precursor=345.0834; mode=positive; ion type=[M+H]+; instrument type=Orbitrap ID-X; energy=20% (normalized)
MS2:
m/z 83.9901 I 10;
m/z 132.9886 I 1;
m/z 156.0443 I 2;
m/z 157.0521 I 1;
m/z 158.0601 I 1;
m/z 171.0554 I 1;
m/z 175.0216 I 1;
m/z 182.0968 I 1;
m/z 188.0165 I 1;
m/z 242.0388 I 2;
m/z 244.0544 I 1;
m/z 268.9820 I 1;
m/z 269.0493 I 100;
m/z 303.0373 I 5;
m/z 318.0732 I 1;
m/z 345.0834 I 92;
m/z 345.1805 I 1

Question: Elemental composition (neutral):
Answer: C16H16N4OS2
Question: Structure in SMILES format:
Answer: c1cccc2c(C)c(-c3nn4c(CSC(C)C)nnc4s3)oc12
